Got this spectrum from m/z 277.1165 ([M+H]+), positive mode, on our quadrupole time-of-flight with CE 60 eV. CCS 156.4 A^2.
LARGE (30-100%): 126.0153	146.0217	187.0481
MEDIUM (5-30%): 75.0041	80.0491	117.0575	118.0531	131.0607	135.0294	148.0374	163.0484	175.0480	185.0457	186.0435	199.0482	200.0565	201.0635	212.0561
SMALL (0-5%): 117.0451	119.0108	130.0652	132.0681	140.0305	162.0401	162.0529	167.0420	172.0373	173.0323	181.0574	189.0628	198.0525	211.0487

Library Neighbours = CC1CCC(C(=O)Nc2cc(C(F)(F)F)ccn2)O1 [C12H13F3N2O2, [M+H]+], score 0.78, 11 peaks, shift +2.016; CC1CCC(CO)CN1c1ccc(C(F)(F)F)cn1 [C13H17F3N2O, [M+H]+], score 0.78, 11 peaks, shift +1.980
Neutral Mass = 276.1086
Formula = C12H15F3N2O2
Precursor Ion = C12H16F3N2O2+
Fragments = 187.0481 C8H6F3N2+; 146.0217 C6H3F3N+; 126.0153 C6H2F2N+
Smiles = COC1CC(CO)N(c2cc(C(F)(F)F)ccn2)C1
